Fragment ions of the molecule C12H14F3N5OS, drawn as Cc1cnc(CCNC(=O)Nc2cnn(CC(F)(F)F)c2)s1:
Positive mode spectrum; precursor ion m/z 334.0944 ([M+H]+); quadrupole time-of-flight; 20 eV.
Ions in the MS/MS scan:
114.038;5 <C5H8NS+>, 126.038;12 <C6H8NS+>, 143.064;48, 145.060;3, 169.044;100 <C7H9N2OS+>,
171.040;5, 192.038;2 <C6H5F3N3O+>, 334.096;18 <C12H15F3N5OS+>
